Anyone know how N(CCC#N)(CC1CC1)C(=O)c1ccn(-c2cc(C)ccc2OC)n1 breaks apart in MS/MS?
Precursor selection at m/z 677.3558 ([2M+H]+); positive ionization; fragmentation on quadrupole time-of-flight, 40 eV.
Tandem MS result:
Low abundance, up to 5%: 244.1074 [C13H14N3O2+] | Less abundant, 5 to 30%: 108.0811 [C7H10N+]	285.1352 [C15H17N4O2+] | Abundant, over 30%: 215.0825 [C12H11N2O2+]	339.1815 [C19H23N4O2+]
CCS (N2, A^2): 250.7
